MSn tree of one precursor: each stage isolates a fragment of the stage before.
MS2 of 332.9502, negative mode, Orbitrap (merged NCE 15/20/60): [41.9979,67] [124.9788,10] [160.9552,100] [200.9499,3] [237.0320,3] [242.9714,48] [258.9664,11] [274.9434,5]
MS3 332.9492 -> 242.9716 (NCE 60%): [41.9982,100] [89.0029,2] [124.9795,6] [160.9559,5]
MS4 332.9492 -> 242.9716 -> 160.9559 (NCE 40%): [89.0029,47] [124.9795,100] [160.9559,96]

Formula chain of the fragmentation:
C11H7Cl2N2O4S- -(C2H2O2S)-> C9H5Cl2N2O2- -(C3H2N2O)-> C6H3Cl2O-
Adduct	[M-H]-
Formula	C11H8Cl2N2O4S
Smiles	O=C(O)CSc1nnc(COc2ccc(Cl)cc2Cl)o1
